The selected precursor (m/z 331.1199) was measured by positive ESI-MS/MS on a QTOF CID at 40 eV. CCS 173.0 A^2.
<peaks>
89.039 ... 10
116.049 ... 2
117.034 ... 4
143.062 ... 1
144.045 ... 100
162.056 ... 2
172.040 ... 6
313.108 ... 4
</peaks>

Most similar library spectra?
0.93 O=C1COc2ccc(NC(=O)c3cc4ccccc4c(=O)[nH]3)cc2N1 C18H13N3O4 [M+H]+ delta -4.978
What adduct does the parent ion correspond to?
[M+H]+
Proposed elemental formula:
C19H14N4O2
Ring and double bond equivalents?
15
Annotated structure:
O=C(Nc1cccc(-c2ccn[nH]2)c1)c1cc2ccccc2c(=O)[nH]1
